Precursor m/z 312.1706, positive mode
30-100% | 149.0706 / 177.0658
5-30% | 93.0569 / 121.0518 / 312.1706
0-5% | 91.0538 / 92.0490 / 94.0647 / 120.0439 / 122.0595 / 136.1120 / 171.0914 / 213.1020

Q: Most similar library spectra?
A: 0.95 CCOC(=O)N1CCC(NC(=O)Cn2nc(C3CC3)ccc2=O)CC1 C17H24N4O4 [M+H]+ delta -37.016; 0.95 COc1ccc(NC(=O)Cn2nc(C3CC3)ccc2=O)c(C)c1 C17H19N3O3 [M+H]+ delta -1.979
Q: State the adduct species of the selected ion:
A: [M+H]+
Q: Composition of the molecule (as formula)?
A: C18H21N3O2
Q: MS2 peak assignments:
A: 177.0658 C9H9N2O2+; 149.0706 C8H9N2O+; 136.1120 C9H14N+; 121.0518 C7H7NO+; 120.0439 C7H6NO+
Q: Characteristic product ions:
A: 91.0538 = benzyl/tropylium
Q: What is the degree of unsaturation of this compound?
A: 10
Q: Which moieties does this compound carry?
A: amide; benzene ring
Q: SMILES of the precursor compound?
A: O=C(Cn1nc(C2CC2)ccc1=O)NCCCc1ccccc1
Q: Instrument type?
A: Orbitrap ID-X
Q: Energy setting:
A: stepped or merged NCE 15/20/60
